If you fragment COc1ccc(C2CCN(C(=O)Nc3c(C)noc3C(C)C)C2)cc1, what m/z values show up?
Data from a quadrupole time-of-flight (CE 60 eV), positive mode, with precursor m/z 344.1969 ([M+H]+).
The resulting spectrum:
# Product m/z;norm. int.;annotation
77.0386;21;C6H5+
91.0545;87;C7H7+
103.0546;23;C8H7+
105.0700;23;C8H9+
107.0493;26;C7H7O+
117.0700;13;C9H9+
121.0652;100;C8H9O+
127.0546;16;C10H7+
128.0624;29;C10H8+
129.0697;28;C10H9+
130.0770;15;C10H10+
131.0497;56;C9H7O+
144.0575;13;C8H6N3+
145.0648;19;C10H9O+
146.0731;74;C8H8N3+
161.0964;25;C11H13O+
CCS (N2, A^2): 189.9
